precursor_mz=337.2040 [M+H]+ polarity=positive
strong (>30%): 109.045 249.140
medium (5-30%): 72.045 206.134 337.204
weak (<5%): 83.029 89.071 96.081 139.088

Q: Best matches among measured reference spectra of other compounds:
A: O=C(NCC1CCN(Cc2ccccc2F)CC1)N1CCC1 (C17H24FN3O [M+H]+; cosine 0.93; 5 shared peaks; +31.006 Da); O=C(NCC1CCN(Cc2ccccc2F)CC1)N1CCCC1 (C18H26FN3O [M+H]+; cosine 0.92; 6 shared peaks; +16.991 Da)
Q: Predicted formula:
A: C17H25FN4O2
Q: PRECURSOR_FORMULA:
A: C17H26FN4O2+
Q: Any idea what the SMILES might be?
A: C1CN(Cc2ccccc2F)CCC1CNC(=O)NCCC(N)=O
Q: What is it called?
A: 3-{[({1-[(2-fluorophenyl)methyl]piperidin-4-yl}methyl)carbamoyl]amino}propanamide
Q: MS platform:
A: Bruker timsTOF Pro 2
Q: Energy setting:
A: 20/40/60 eV combined
Q: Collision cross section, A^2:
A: 176.6
